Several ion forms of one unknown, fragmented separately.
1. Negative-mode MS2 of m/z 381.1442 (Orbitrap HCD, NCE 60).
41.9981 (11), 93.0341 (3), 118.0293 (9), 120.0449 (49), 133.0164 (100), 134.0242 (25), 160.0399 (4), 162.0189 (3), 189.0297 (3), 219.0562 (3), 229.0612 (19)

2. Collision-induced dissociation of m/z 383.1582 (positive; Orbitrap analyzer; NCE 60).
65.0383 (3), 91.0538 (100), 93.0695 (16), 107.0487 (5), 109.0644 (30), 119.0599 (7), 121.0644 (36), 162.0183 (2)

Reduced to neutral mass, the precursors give 382.1515 from 381.1442 as [M-H]-; 382.1509 from 383.1582 as [M+H]+.
Anyone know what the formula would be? C21H22N2O5
Annotate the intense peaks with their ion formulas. from the [M-H]- precursor, 229.0612 C12H9N2O3-, 134.0242 C7H4NO2-, 133.0164 C7H3NO2-, 120.0449 C7H6NO-, 41.9981 CNO-
Tentative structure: COc1ccccc1CN(CC1CCCO1)C(=O)c1cccc2[nH]c(=O)oc12
